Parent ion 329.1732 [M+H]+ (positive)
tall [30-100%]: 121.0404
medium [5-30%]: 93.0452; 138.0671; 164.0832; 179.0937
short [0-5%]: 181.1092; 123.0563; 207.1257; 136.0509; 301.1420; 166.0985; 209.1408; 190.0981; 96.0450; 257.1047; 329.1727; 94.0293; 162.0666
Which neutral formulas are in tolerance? C13H29FN2O2S2 (+1.4 ppm), C16H20N6O2 (+3.5 ppm), C20H24O4 (-4.7 ppm), C21H22F2O (+6.3 ppm), C11H20F4N6O (+7.5 ppm); 41 CHNOPSFCl formulas within 10 ppm
So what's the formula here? C16H20N6O2
Main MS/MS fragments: 138.0671 C6H8N3O+, 121.0404 C6H5N2O+, 93.0452 C5H5N2+
Suggested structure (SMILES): CCOc1ccnc(N2CCN(C(=O)c3cncnc3C)CC2)n1
Record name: 4-ethoxy-2-[4-(4-methylpyrimidine-5-carbonyl)piperazin-1-yl]pyrimidine
Which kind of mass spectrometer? Bruker timsTOF Pro 2
CE: 40 eV
Collision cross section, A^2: 181.3
